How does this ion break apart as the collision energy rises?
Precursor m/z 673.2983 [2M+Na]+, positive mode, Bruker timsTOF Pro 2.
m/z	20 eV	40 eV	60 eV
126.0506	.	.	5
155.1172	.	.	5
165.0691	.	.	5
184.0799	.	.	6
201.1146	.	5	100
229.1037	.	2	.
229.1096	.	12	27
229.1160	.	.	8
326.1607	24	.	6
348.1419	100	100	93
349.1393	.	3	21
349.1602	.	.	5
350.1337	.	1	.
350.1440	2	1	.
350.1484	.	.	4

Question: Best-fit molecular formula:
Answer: C17H19N5O2
Question: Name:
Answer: 1-(4-cyano-5,6-dimethylpyridazin-3-yl)-N-[(furan-2-yl)methyl]pyrrolidine-2-carboxamide
Question: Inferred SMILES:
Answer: Cc1nnc(N2CCCC2C(=O)NCc2ccco2)c(C#N)c1C
